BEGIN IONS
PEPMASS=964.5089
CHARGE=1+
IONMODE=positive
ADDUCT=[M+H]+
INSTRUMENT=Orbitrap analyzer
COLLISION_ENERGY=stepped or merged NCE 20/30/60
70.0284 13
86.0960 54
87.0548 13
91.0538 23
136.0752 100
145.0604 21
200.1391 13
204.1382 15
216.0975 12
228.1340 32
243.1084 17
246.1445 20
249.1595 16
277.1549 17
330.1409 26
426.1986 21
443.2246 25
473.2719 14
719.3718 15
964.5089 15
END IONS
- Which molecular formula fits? C43H69N11O14
- Interpreted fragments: 228.1340 C10H18N3O3+; 136.0752 C8H10NO+; 86.0960 C5H12N+
- Peaks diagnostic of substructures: 136.0752 = tyrosine immonium; 91.0538 = benzyl/tropylium; 86.0960 = leucine/isoleucine immonium
- What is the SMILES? C(=O)(NC(CO)C(=O)NCC(=O)NC(C)C(=O)NC(CC(N)=O)C(=O)NC(CC(C)C)C(=O)NC(CC(N)=O)C(=O)NC(CC(C)C)C(=O)O)C(CC(C)C)NC(=O)C(N)Cc1ccc(O)cc1
- Identity: Carcinoembryonic Antigen CEA
